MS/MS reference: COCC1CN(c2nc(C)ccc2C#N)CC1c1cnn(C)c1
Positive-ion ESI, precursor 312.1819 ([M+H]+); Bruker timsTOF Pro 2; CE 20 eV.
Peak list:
95.061	5	C5H7N2+
121.077	8	C7H9N2+
135.092	19	C8H11N2+
146.072	57	C8H8N3+
147.089	25
167.119	78	C9H15N2O+
179.119	6	C10H15N2O+
198.103	7	C12H12N3+
280.156	20	C16H18N5+
312.183	100	C17H22N5O+
